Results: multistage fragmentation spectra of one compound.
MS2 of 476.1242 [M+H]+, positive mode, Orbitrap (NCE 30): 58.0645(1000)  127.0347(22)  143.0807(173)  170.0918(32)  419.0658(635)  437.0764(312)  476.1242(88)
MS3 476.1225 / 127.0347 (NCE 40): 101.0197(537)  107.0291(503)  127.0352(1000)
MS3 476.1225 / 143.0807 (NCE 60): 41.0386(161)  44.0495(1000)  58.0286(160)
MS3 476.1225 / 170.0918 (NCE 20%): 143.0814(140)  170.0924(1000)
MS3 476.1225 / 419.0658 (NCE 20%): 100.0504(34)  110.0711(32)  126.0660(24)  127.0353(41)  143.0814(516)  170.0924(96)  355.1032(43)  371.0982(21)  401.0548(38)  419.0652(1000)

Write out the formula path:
C18H24F2N5O4S2+, minus C11H19N5O4S2 gives C7H5F2+
C18H24F2N5O4S2+, minus C3H7N gives C15H17F2N4O4S2+
Molecular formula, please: C18H23F2N5O4S2
Predicted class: Thioethers / Aryl thioethers
Structure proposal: CC(Nc1cc(NS(=O)(=O)N2CCC2)nc(SCc2cccc(F)c2F)n1)C(O)CO
